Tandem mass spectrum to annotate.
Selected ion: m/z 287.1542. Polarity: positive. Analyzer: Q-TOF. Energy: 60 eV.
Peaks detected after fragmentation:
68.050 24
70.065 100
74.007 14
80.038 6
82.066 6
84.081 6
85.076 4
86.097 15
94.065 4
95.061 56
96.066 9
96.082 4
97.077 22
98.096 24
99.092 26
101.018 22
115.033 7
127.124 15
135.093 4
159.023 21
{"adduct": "[M+H]+", "formula": "C12H22N4O2S", "smiles": "CCCN(C1CCNC1)S(=O)(=O)c1cn(C)c(C)n1", "name": "1,2-dimethyl-N-propyl-N-(pyrrolidin-3-yl)-1H-imidazole-4-sulfonamide"}
